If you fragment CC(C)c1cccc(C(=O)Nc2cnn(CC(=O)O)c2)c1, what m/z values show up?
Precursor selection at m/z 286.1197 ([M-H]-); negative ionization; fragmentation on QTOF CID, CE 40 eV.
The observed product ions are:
161.097,"6"
162.091,"9"
170.060,"29"
171.069,"52"
186.093,"100"
199.086,"10" (C12H11N2O-)
200.095,"6"
213.101,"5"
Collision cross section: 169.0
